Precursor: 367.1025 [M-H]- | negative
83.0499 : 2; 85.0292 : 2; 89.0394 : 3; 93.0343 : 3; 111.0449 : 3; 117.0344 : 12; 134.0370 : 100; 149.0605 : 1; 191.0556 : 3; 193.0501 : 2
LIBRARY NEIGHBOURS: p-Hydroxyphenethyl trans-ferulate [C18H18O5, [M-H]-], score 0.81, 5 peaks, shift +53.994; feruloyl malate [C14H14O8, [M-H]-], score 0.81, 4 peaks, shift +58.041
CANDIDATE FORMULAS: C12H20F4O8 (+0.9 ppm), C15H26Cl2N2O2S (+1.6 ppm), C17H20O9 (-2.6 ppm); 67 CHNOPSFCl formulas within 5 ppm
FORMULA: C17H20O9
DIAGNOSTIC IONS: 191.0556 = quinate
RDBE: 8
NP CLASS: Shikimates and Phenylpropanoids > Phenylpropanoids (C6-C3) > Cinnamic acids and derivatives
GROUPS: carboxylic acid, ester, phenol, alcohol, methoxy, benzene ring
SMILES: COc1cc(C=CC(=O)OC2CC(O)(C(=O)O)CC(O)C2O)ccc1O
INSTRUMENT: Orbitrap ID-X
COLLISION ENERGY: 60% (normalized)
